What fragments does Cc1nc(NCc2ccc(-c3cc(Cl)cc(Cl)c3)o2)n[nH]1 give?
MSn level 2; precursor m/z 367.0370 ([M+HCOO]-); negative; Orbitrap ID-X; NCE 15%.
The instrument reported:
mz	Abundance
44.9976	21
131.0339	2
175.0611	8
321.0293	100
